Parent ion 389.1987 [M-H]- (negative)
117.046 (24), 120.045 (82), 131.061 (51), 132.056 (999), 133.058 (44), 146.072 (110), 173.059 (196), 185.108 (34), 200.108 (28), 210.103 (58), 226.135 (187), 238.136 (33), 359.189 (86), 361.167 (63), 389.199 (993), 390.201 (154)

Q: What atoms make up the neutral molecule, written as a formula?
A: C23H26N4O2
Q: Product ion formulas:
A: 359.189 C22H23N4O-, 226.135 C14H16N3-, 173.059 C11H9O2-, 146.072 C8H8N3-, 132.056 C7H6N3-
Q: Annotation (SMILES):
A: C1CC(C2OCCC2Nc2nc(C)ccc2C#N)CCN1C(=O)c1ccccc1
Q: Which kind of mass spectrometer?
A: Bruker timsTOF Pro 2
Q: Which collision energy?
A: 40 eV
Q: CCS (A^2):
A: 200.9
